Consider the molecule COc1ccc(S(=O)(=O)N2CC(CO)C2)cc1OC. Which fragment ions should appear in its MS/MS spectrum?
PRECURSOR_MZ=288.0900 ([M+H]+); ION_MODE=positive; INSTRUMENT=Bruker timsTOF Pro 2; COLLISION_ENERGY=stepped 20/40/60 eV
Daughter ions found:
77.0389; 48 [C6H5+]
79.0546; 13 [C6H7+]
92.0260; 11 [C6H4O+]
94.0417; 24 [C6H6O+]
109.0649; 11 [C7H9O+]
121.0289; 12 [C7H5O2+]
122.0364; 18 [C7H6O2+]
137.0602; 100 [C8H9O2+]
153.0552; 36
201.0221; 93 [C8H9O4S+]
288.0905; 43 [C12H18NO5S+]
